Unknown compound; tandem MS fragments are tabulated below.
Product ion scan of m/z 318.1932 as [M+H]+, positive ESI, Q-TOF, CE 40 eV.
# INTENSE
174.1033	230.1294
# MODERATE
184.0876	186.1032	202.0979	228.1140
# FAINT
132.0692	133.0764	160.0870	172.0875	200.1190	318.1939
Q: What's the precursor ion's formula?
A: C16H24N5O2+
Q: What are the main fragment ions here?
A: 230.1294 C13H16N3O+; 202.0979 C11H12N3O+; 186.1032 C11H12N3+; 184.0876 C11H10N3+; 174.1033 C10H12N3+
Q: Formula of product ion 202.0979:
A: C11H12N3O+
Q: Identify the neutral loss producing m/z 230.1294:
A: C3H8N2O
Q: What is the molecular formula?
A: C16H23N5O2
Q: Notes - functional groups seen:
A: amide; tertiary amine; aniline nitrogen; benzene ring; morpholine; imidazole
Q: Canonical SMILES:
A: CN(CC(N)=O)CC1CN(c2nc3ccccc3n2C)CCO1
